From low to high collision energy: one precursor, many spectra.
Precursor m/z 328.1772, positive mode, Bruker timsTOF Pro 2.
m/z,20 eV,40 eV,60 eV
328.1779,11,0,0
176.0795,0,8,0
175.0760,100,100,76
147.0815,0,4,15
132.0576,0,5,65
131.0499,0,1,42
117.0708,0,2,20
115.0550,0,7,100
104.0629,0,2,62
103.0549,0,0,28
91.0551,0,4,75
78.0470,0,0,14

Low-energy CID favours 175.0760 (C11H11O2+), whereas high-energy CID favours 115.0550 (C9H7+).
1. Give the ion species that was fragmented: [M+H]+
2. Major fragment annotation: 175.0760 C11H11O2+; 147.0815 C10H11O+; 131.0499 C9H7O+; 117.0708 C9H9+; 115.0550 C9H7+; 104.0629 C8H8+; 103.0549 C8H7+; 91.0551 C7H7+
3. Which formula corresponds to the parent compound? C17H21N5O2
4. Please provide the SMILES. COc1ccc(C(=O)N2CCCC(c3nnn[nH]3)C2)cc1C1CC1
